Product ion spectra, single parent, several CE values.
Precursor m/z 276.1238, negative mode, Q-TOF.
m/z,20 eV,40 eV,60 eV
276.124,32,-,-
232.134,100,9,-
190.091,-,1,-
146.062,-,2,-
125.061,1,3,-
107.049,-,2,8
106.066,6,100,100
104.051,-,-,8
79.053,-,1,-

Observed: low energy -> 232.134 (C14H18NO2-) base peak; high energy -> 106.066 (C7H8N-) base peak.
Question: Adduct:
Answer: [M-H]-
Question: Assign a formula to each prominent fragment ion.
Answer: 232.134 C14H18NO2-; 106.066 C7H8N-
Question: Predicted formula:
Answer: C15H19NO4
Question: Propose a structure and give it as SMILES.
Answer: Cc1cc(NC(=O)CCC2CCCO2)ccc1C(=O)O
